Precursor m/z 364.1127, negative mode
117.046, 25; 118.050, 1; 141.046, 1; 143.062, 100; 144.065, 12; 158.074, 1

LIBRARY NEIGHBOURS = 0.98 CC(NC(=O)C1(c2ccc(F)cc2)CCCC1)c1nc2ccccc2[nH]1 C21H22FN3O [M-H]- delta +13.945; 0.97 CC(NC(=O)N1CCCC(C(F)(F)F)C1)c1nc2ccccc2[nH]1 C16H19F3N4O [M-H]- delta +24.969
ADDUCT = [M-H]-
FORMULA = C20H19N3O2S
FRAGMENTS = 143.062 C9H7N2-; 117.046 C7H5N2-
SMILES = c1cccc2[nH]c(C(C)NC(=O)c3oc4ccccc4c3CSC)nc12
INSTRUMENT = Bruker timsTOF Pro 2
COLLISION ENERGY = 60 eV
CCS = 194.3
